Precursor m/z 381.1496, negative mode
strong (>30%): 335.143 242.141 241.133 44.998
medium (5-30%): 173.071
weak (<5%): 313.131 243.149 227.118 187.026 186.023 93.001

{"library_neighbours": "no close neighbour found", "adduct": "[M+HCOO]-", "formula": "C17H24N2O3S", "fragments": "335.143 C17H23N2O3S-, 241.133 C15H17N2O-", "rdbe": "7", "groups": "amide; aniline nitrogen; sulfonamide; benzene ring", "smiles": "CCS(=O)(=O)N1CCCc2ccc(NC(=O)C3CCCC3)cc21", "instrument": "Orbitrap ID-X, MSn scans merged into one pseudo-MS2", "collision_energy": "stepped or merged NCE 15/20/40/60"}
